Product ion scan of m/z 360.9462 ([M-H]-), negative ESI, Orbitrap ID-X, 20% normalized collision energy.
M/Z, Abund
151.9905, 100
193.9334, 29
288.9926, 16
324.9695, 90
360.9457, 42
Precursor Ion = C14H9Cl4N2O-
Fragments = 324.9695 C14H8Cl3N2O-, 193.9334 C6H3Cl3N-, 151.9905 C7H3ClNO-
Neutral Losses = ClH (hydrogen chloride) to 324.9695
Formula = C14H10Cl4N2O
Smiles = CC(=NNc1c(Cl)cc(Cl)cc1Cl)c1cc(Cl)ccc1O
Name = Mitochondrial Fusion Promoter M1
